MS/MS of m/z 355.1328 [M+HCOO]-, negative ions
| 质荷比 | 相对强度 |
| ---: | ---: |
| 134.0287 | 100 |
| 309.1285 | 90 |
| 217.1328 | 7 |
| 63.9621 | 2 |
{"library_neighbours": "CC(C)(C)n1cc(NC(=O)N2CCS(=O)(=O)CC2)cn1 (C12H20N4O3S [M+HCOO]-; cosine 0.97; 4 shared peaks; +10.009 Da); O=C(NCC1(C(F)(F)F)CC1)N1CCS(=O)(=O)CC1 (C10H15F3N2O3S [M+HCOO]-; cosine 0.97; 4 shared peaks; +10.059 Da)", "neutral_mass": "310.1351", "formula": "C15H22N2O3S", "neutral_losses": "CH2O2 (formic acid from the adduct) to 309.1285", "groups": "sulfone, urea, benzene ring", "smiles": "CCc1ccc(C(C)NC(=O)N2CCS(=O)(=O)CC2)cc1", "name": "N-[1-(4-ethylphenyl)ethyl]-1,1-dioxo-1lambda6-thiomorpholine-4-carboxamide", "instrument": "Bruker timsTOF Pro 2", "collision_energy": "20/40 eV combined", "ccs": "256.1"}
